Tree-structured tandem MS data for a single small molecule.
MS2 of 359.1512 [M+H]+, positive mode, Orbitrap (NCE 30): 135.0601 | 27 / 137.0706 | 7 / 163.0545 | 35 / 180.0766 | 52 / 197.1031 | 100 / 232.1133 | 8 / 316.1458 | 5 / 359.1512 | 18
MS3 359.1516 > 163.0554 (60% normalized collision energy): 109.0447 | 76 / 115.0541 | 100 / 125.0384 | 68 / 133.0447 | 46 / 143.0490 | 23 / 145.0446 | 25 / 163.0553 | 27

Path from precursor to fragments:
C18H20FN4O3+ -(C8H12N4O2)-> C10H8FO+
Formula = C18H19FN4O3
Smiles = O=C(CC=Cc1ccccc1F)NC1CCN(c2cc(=O)[nH]c(=O)[nH]2)C1
